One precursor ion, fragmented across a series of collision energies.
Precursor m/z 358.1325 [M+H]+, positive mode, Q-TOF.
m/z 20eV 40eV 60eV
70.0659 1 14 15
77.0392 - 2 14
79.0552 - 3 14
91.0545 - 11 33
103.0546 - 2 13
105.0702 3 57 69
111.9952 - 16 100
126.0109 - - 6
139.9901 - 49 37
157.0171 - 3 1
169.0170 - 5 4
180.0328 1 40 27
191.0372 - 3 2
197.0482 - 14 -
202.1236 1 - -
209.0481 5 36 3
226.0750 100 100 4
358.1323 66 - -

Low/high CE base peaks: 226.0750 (C10H13ClN3O+) / 111.9952 (C5H3ClN+).
Give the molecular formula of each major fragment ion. 226.0750 C10H13ClN3O+, 209.0481 C10H10ClN2O+, 197.0482 C9H10ClN2O+, 180.0328 C8H7ClN3+, 139.9901 C6H3ClNO+, 111.9952 C5H3ClN+, 105.0702 C8H9+, 103.0546 C8H7+
Give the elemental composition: C19H20ClN3O2
Annotated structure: O=C(NC1CCN(C(=O)CCc2ccccc2)C1)c1ccc(Cl)cn1
